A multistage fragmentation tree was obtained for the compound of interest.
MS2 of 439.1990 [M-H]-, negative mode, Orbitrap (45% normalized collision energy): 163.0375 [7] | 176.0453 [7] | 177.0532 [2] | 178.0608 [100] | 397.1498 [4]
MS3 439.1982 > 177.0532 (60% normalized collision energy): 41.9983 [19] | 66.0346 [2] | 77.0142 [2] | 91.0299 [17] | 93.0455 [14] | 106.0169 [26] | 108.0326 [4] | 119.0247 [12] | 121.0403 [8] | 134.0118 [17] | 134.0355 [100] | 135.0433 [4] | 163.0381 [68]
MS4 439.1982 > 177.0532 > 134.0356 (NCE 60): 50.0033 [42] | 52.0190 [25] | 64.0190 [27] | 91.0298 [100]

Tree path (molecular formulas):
C23H27N4O5- -(C15H20NO3)-> C8H7N3O2- -(C2H3O)-> C6H4N3O-
- What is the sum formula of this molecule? C23H28N4O5
- SMILES: c12cc(C(=O)Nc3ccc(C(=O)OCCCC)cc3)n(CCC)c1n(C)c(=O)n(C)c2=O
